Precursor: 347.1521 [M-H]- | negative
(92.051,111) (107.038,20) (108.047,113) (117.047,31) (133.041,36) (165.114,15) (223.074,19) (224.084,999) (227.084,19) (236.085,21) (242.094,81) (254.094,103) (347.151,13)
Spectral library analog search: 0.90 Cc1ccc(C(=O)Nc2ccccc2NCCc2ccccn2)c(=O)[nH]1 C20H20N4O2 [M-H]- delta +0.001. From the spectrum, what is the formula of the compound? C20H20N4O2. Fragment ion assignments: 254.094 C14H12N3O2-, 242.094 C13H12N3O2-, 224.084 C13H10N3O-, 133.041 C7H5N2O-, 117.047 C7H5N2-, 108.047 C6H6NO-, 92.051 C6H6N-. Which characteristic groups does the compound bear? amide; aniline nitrogen; benzene ring; pyridine. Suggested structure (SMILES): Cc1cc(=O)c(C(=O)Nc2ccccc2NCCc2ccccn2)c[nH]1. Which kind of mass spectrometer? Bruker timsTOF Pro 2. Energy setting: 40 eV. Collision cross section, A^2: 182.2.
